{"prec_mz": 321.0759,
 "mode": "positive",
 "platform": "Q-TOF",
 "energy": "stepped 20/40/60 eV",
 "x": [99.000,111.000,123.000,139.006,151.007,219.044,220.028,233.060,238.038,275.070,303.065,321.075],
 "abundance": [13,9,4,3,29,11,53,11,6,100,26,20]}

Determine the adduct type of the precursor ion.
[M+H]+
Which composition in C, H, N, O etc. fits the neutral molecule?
C14H13ClN4O3
Annotated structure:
Cc1nc(C(=O)NC2(C(=O)O)CC2)nn1-c1ccccc1Cl
